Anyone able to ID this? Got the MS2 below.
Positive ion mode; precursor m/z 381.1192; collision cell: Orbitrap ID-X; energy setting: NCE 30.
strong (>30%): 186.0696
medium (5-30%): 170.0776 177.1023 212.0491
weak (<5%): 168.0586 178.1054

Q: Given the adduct [M+H]+, what is the neutral mass? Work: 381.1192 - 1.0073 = 380.1119 Da.
The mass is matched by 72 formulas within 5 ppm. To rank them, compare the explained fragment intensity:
C17H18F2N4O2S +0.2 ppm, 100%
C10H18FN8O5P -0.7 ppm, 100%
C11H20N6O7S +1.3 ppm, 100%
C12H16N10O3S -2.2 ppm, 100%
C12H19ClF2N8S +2.4 ppm, 100%
Fragments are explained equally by C17H18F2N4O2S and C11H20N6O7S; identified formula C17H18F2N4O2S (+0.2 ppm, RDBE 10).
So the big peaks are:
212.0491 C8H10N3O2S+, loss of C9H9F2N
186.0696 C7H12N3OS+, loss of C10H7F2NO
170.0776 C9H10F2N+, loss of C8H9N3O2S
168.0586 C7H10N3S+, loss of C10H9F2NO2
For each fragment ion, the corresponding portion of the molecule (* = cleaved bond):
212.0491 *C(=O)Nc1nnc(C2CCOCC2)s1
186.0696 *Nc1nnc(C2CCOCC2)s1
170.0776 *NC1CC1c1c(F)cccc1F
Hence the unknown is O=C(Nc1nnc(C2CCOCC2)s1)NC1CC1c1c(F)cccc1F, corresponding to C17H18F2N4O2S.
